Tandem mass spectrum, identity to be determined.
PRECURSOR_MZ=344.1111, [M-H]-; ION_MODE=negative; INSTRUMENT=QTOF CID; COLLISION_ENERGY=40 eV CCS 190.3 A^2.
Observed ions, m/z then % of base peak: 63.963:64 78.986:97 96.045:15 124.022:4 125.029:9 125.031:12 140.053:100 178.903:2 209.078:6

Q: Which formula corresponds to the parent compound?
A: C14H23N3O3S2
Q: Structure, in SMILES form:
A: CC(NC(=O)NC1CCS(=O)(=O)C1)c1nc(C(C)(C)C)cs1
